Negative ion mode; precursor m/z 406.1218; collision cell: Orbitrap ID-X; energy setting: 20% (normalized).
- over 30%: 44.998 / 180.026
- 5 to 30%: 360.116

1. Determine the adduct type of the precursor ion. [M+HCOO]-
2. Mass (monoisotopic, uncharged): 361.1238
3. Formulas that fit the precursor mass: C18H17F2N3O3 (-0.6 ppm), C23H20ClNO (+0.7 ppm), C10H21F2N5O5S (+1.2 ppm), C18H20ClF4N (+4.3 ppm); 46 CHNOPSFCl formulas within 5 ppm
4. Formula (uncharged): C18H17F2N3O3
5. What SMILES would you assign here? Cc1noc(C)c1CCC(=O)NCc1cc(-c2ccc(F)cc2F)on1
